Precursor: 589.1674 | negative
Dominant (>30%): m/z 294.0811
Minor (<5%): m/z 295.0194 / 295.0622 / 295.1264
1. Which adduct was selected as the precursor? [2M-H]-
2. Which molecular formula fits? C14H17NO4S
3. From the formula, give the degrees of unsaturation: 7
4. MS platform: Bruker timsTOF Pro 2
5. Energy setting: 20 eV
6. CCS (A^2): 233.3
